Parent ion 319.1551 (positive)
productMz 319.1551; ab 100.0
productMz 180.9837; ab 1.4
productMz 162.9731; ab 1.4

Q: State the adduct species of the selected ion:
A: [M+H]+
Q: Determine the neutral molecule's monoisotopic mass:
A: 318.1481
Q: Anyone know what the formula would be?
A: C19H18N4O
Q: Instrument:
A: Orbitrap ID-X
Q: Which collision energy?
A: NCE 20
